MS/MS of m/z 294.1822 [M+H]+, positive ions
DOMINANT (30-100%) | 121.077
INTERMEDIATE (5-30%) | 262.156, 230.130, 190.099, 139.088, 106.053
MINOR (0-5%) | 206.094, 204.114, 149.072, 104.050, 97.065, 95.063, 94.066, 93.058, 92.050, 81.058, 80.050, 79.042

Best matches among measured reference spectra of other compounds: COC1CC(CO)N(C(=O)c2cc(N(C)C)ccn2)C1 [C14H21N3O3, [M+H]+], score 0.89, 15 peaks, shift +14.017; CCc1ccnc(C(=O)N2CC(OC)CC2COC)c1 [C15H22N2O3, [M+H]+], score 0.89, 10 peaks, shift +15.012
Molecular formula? C15H23N3O3
What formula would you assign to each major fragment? 262.156 C14H20N3O2+, 190.099 C10H12N3O+, 121.077 C7H9N2+
Top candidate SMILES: COCC1CC(OC)CN1C(=O)c1cc(N(C)C)ccn1
Instrument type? Bruker timsTOF Pro 2
Collision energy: 40 eV
CCS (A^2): 169.1
